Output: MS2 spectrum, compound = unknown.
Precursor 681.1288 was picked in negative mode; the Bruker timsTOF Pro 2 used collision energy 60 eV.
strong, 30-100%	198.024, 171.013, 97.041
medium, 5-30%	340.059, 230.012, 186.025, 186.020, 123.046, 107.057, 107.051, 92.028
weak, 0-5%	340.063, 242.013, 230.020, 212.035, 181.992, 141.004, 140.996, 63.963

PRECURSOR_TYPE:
[2M-H]-
What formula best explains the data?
C13H15N3O6S
Identify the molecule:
2-methoxy-4-{[2-(3-methyl-1,2,4-oxadiazol-5-yl)ethyl]sulfamoyl}benzoic acid
SMILES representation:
COc1cc(S(=O)(=O)NCCc2nc(C)no2)ccc1C(=O)O
